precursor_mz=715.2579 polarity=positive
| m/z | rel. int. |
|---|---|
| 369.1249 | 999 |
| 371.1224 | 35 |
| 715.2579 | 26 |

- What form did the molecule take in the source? [2M+Na]+
- What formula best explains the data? C18H22N2O3S
- Unsaturation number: 9
- Instrument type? Bruker timsTOF Pro 2
- Energy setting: stepped 20/40/60 eV
- Collision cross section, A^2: 276.7
